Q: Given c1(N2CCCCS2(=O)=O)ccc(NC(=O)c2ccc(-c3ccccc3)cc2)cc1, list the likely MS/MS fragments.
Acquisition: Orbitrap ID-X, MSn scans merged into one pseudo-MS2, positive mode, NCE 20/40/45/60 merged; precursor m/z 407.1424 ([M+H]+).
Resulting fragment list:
mz,intensity
126.0463,4
127.0541,2
145.0646,3
150.0463,3
151.0541,6
152.0619,100
153.0697,51
155.0602,4
169.0647,4
179.0603,3
181.0646,96
288.1260,3
314.1416,8
341.1649,2
407.1419,40
